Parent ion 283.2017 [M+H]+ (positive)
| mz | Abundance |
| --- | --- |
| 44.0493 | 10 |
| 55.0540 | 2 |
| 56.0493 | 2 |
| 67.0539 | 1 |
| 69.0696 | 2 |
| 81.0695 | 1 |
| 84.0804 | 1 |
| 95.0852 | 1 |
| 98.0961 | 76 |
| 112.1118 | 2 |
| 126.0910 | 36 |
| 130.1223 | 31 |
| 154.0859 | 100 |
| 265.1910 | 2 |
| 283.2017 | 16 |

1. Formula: C15H26N2O3
2. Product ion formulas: 154.0859 C8H12NO2+, 130.1223 C7H16NO+, 126.0910 C7H12NO+, 98.0961 C6H12N+, 44.0493 C2H6N+
3. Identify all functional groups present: amide, lactam, alcohol, piperidine
4. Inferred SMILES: C1CCCN(C(=O)CN2CCCCCC2=O)C1CCO
5. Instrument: Orbitrap ID-X
6. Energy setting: stepped or merged NCE 15/20/30/60
